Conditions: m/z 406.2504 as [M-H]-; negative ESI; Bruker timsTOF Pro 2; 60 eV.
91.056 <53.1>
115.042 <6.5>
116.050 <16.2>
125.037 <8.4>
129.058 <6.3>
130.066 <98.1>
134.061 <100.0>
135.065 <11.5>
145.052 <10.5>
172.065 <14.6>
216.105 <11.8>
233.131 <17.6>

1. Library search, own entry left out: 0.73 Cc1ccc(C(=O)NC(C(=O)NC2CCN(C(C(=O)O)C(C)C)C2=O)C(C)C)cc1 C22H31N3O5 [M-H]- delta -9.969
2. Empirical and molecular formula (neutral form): C25H33N3O2
3. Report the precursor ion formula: C25H32N3O2-
4. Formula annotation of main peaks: 134.061 C8H8NO-, 130.066 C9H8N-, 91.056 C7H7-
5. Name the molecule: 3-methyl-2-[(3-methylphenyl)formamido]-N-({2-[(pyrrolidin-1-yl)methyl]phenyl}methyl)butanamide
6. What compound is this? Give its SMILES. Cc1cccc(C(=O)NC(C(=O)NCc2ccccc2CN2CCCC2)C(C)C)c1
